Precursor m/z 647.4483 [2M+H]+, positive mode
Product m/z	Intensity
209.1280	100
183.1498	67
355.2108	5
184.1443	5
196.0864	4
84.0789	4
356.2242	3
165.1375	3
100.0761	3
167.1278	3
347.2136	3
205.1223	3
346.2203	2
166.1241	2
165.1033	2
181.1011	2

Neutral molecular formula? C17H29N3O3. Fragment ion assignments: 209.1280 C11H17N2O2+; 184.1443 C9H18N3O+; 183.1498 C10H19N2O+. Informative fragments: 84.0789 = tetrahydropyridinium (piperidine type). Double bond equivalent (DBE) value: 5. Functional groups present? lactam; alcohol; urea; piperidine. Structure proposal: O=C(NC1CCC(O)CC1)N1CCC(N2CCCCC2=O)CC1. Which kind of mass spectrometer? Bruker timsTOF Pro 2. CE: 60 eV. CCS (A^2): 254.0.
